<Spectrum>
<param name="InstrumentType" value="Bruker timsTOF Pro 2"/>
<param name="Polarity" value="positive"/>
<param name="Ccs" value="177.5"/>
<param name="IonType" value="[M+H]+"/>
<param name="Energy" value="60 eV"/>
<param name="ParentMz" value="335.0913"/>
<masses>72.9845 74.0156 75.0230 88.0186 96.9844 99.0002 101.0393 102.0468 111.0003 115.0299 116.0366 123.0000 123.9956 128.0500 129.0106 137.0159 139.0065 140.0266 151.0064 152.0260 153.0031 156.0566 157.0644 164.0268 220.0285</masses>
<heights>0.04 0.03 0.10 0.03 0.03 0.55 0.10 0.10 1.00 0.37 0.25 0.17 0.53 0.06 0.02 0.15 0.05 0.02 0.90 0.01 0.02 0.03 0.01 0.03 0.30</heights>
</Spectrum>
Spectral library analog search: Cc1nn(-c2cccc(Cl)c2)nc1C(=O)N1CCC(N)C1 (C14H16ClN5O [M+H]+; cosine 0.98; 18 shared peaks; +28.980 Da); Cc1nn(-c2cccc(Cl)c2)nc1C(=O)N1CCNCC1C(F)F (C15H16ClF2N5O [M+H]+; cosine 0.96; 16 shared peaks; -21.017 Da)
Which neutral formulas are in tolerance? C12H18N2O7S (+1.7 ppm), C15H15ClN4O3 (+2.3 ppm), C10H20FO9P (+3.4 ppm), C11H19ClF3N2O2P (+4.6 ppm), C9H20Cl2N4O5 (+8.8 ppm); 98 CHNOPSFCl formulas within 10 ppm
Formula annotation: C15H15ClN4O3
Any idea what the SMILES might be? C1CC1N(CC(=O)O)C(=O)c1nn(-c2cccc(Cl)c2)nc1C
